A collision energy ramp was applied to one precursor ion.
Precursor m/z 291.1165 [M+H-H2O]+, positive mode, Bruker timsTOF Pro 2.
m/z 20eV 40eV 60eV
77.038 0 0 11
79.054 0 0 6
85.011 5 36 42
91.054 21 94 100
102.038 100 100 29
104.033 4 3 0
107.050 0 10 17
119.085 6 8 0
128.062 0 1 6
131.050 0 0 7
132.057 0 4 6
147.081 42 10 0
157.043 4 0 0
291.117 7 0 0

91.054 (C7H7+) becomes the base peak at high energy, while 102.038 (C4H8NS+) holds that role at low energy.
{"fragments": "147.081 C10H11O+; 107.050 C7H7O+; 102.038 C4H8NS+; 91.054 C7H7+; 85.011 C4H5S+; 77.038 C6H5+", "formula": "C15H20N2O3S", "smiles": "c1cccc(OCC=C)c1CNC(=O)NC1CCS(=O)C1"}
